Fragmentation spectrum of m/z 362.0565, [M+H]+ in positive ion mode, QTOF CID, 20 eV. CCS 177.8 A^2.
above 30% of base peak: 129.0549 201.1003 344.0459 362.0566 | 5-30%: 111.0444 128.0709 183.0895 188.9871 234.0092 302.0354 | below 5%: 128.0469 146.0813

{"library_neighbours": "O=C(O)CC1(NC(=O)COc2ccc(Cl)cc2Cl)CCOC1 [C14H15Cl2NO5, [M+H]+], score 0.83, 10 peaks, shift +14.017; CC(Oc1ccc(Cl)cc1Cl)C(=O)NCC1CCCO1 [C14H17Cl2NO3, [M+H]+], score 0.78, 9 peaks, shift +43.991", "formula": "C15H17Cl2NO5", "fragments": "344.0459 C15H16Cl2NO4+, 302.0354 C13H14Cl2NO3+, 234.0092 C9H10Cl2NO2+, 201.1003 C9H15NO4+, 188.9871 C8H7Cl2O+, 183.0895 C9H13NO3+, 129.0549 C6H9O3+, 128.0709 C6H10NO2+", "rdbe": "7", "smiles": "CC(Oc1ccc(Cl)cc1Cl)C(=O)NC1(CC(=O)O)CCOC1"}
